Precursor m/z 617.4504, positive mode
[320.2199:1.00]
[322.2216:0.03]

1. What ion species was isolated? [2M+Na]+
2. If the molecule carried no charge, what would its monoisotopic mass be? 297.2304
3. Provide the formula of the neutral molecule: C17H31NO3
4. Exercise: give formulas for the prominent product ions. 320.2199 C17H31NNaO3+
5. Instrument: Bruker timsTOF Pro 2
6. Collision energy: 20/40/60 eV combined
7. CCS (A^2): 249.8
